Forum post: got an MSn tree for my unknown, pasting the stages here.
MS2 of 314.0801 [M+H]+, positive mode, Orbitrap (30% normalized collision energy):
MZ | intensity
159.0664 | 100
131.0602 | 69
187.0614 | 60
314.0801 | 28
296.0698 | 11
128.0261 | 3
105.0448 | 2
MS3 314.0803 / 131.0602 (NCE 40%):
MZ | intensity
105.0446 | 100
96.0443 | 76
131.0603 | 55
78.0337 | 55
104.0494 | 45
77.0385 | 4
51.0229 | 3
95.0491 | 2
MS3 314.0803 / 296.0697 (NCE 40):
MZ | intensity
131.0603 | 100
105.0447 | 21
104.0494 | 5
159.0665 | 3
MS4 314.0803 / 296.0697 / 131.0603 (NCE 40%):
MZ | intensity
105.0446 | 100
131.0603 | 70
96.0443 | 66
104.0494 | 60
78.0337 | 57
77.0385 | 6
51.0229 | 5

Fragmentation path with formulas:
C15H13ClN5O+, minus H2O gives C15H11ClN5+
{"formula": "C15H12ClN5O", "smiles": "O=C(Cc1nc(-c2ccccn2)n[nH]1)Nc1ccc(Cl)cc1"}
